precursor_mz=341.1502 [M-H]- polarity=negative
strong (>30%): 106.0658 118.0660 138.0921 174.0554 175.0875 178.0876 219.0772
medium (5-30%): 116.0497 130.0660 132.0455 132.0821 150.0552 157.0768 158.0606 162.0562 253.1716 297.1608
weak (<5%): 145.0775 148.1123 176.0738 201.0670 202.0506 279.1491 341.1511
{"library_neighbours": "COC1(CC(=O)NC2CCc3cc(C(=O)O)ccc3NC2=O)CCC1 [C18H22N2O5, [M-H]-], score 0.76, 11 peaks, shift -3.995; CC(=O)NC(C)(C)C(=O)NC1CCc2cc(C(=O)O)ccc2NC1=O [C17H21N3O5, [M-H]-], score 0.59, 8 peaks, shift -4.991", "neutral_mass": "342.1580", "candidate_formulas": "C17H24F2N2OS (-0.8 ppm), C15H26F3O3P (+0.9 ppm), C19H22N2O4 (-1.4 ppm), C17H21F3N2O2 (+5.7 ppm), C17H19FN6O (-8.7 ppm); 57 CHNOPSFCl formulas within 10 ppm", "formula": "C19H22N2O4", "smiles": "O=C(O)c1ccc2c(c1)CCC(NC(=O)C1CCCC13CC3)C(=O)N2", "instrument": "Bruker timsTOF Pro 2", "collision_energy": "40 eV", "ccs": "188.6"}
